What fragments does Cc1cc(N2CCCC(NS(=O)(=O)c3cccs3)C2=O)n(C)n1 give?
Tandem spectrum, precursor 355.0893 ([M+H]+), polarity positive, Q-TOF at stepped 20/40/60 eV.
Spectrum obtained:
113.0718	6
124.0877	29
146.9575	4
164.1187	10
179.1299	4
207.1245	4
355.0913	100
CCS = 177.8
